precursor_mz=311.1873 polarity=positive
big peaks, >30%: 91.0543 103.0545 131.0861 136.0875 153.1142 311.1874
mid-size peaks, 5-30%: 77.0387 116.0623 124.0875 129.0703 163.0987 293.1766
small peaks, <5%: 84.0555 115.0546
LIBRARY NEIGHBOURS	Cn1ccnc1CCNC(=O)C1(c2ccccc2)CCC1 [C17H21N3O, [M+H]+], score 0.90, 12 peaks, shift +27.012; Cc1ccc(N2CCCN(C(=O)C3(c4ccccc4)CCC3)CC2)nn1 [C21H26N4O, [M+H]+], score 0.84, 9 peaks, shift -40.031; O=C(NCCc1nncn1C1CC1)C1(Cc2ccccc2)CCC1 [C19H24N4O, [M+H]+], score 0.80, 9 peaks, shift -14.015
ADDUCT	[M+H]+
FORMULA	C18H22N4O
SMILES	O=C(NCCc1nncn1C1CC1)C1(c2ccccc2)CCC1
NAME	N-[2-(4-cyclopropyl-4H-1,2,4-triazol-3-yl)ethyl]-1-phenylcyclobutane-1-carboxamide
INSTRUMENT	Bruker timsTOF Pro 2
COLLISION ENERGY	stepped 20/40/60 eV
CCS	176.7
